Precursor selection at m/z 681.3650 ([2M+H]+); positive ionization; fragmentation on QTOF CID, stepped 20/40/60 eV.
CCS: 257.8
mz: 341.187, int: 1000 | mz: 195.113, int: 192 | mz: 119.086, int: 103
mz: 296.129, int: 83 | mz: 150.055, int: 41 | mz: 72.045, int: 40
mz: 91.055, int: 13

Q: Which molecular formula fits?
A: C20H24N2O3
Q: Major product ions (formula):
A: 341.187 C20H25N2O3+, 296.129 C18H18NO3+, 195.113 C10H15N2O2+, 150.055 C8H8NO2+, 119.086 C9H11+
Q: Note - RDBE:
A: 10
Q: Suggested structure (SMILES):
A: CC(C)(C(=O)Nc1ccc(C(=O)N(C)C)cc1OC)c1ccccc1
